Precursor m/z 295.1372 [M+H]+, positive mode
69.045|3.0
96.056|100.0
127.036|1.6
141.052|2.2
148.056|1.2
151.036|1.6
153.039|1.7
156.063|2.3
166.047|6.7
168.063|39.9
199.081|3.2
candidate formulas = C14H16F2N4O (+2.4 ppm), C8H18F4N4O3 (-5.4 ppm), C10H23N4O2PS (+6.8 ppm); 26 CHNOPSFCl formulas within 10 ppm
formula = C14H16F2N4O
smiles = Cn1ncc(CN2CCOC(c3ccc(F)cc3F)C2)n1
instrument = Bruker timsTOF Pro 2
collision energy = 40 eV
ccs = 165.7
